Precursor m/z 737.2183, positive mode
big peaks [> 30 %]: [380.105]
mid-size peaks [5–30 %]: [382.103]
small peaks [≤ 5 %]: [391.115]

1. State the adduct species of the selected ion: [2M+Na]+
2. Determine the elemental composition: C18H19N3O3S
3. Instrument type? Bruker timsTOF Pro 2
4. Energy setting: stepped 20/40/60 eV
5. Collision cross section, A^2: 254.9
